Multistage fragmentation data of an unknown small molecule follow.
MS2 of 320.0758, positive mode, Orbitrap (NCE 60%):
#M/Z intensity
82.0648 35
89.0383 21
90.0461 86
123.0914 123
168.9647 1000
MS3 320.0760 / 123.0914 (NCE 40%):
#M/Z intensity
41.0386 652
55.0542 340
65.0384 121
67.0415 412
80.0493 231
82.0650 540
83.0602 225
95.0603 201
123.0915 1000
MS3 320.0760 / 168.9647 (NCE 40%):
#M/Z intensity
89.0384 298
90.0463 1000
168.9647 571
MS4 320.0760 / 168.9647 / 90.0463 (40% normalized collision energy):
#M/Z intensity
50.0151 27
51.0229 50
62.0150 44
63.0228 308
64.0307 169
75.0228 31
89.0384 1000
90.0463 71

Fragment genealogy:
C15H19BrN3+, minus C8H8BrN gives C7H11N2+
C15H19BrN3+, minus C8H13N3 gives C7H6Br+, minus Br gives C7H6+
So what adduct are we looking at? [M+H]+. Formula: C15H18BrN3. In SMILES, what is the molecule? Cc1nccn1CC1CN(Cc2ccccc2Br)C1. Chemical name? 1-({1-[(2-bromophenyl)methyl]azetidin-3-yl}methyl)-2-methyl-1H-imidazole.
